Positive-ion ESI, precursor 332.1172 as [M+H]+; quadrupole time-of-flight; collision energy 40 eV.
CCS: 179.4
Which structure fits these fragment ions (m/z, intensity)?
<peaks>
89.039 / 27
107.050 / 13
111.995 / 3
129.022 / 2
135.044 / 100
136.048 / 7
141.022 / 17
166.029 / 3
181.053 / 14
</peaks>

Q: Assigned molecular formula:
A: C17H18ClN3O2
Q: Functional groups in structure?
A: amide, alcohol, aniline nitrogen, benzene ring, pyridine, pyrrolidine, aryl chloride
Q: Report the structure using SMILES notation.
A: O=C(NC1CCN(c2ncccc2Cl)C1)c1cccc(CO)c1
